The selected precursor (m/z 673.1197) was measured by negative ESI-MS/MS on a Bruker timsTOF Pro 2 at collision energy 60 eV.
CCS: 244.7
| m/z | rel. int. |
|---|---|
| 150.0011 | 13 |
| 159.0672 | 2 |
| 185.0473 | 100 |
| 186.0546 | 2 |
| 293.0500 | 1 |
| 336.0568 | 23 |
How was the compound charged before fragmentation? [2M-H]-. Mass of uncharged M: 337.0633. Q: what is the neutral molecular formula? C16H11N5O2S. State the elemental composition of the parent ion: C32H21N10O4S2-. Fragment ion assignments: 185.0473 C9H5N4O-, 150.0011 C7H4NOS-. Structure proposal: c1cocc1-c1nc(C(=O)Nc2cccc(-c3nnc[nH]3)c2)cs1. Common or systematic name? 2-(furan-3-yl)-N-[3-(4H-1,2,4-triazol-3-yl)phenyl]-1,3-thiazole-4-carboxamide.
